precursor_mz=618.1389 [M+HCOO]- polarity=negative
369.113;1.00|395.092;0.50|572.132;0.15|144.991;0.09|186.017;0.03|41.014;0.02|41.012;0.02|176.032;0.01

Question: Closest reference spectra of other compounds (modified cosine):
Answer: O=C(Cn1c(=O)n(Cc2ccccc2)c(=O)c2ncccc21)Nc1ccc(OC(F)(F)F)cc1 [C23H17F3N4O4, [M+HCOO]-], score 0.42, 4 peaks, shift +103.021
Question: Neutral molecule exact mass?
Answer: 573.1406
Question: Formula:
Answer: C25H22F3N7O4S
Question: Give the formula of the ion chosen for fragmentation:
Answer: C26H23F3N7O6S-
Question: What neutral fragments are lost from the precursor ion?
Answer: CH2O2 (formic acid from the adduct) to 572.132
Question: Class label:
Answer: Organic nitrogen compounds > Organonitrogen compounds > Amines
Question: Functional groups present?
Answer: aniline nitrogen; sulfonamide; urea; benzene ring; pyrimidine; trifluoromethyl
Question: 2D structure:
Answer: CN(c1ccc(NC(=O)Nc2ccc(OC(F)(F)F)cc2)cc1)c1ccnc(Nc2cccc(S(N)(=O)=O)c2)n1
Question: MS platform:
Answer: Orbitrap ID-X
Question: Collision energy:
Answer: 20% (normalized)
